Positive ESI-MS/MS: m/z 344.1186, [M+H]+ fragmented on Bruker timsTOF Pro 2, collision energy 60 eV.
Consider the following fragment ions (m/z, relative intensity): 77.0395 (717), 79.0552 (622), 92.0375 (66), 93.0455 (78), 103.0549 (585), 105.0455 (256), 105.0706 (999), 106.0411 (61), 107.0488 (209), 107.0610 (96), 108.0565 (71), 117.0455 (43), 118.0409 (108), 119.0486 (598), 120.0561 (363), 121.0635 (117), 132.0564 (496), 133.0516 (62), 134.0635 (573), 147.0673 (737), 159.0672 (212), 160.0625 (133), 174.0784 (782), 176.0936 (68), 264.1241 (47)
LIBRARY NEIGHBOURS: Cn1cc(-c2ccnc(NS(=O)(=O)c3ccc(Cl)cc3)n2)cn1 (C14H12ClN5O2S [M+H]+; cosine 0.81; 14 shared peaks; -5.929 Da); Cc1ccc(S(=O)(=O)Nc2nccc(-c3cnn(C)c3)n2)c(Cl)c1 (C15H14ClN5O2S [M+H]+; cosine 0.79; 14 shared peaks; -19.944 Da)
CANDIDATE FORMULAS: C16H17N5O2S (+3.0 ppm), C12H22FNO7S (+3.6 ppm), C13H21N5O2S2 (-6.8 ppm); 72 CHNOPSFCl formulas within 10 ppm
FORMULA: C16H17N5O2S
PRECURSOR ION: C16H18N5O2S+
GROUPS: sulfonamide; benzene ring; pyrazole; pyrimidine
SMILES: Cc1ccc(C)c(S(=O)(=O)Nc2nccc(-c3cnn(C)c3)n2)c1
